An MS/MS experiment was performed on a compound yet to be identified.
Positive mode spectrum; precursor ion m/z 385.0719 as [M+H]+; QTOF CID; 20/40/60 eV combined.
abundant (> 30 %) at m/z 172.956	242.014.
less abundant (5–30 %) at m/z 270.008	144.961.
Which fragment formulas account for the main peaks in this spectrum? 270.008 C12H10Cl2NO2+; 242.014 C11H10Cl2NO+; 172.956 C7H3Cl2O+; 144.961 C6H3Cl2+. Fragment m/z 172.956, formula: C7H3Cl2O+. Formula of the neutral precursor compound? C17H18Cl2N2O4. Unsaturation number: 9. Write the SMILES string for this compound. O=C(NCC1(C(=O)O)CC1)C1CCCN1C(=O)c1cc(Cl)cc(Cl)c1.
